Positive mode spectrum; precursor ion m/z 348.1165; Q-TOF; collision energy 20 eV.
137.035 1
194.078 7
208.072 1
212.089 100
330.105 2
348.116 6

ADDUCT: [M+H]+
FORMULA: C17H15F2N3O3
FRAGMENTS: 212.089 C11H12F2NO+, 194.078 C11H10F2N+
SMILES: OC1CC(c2ccc(F)c(F)c2)N(Cc2nnc(-c3ccco3)o2)C1
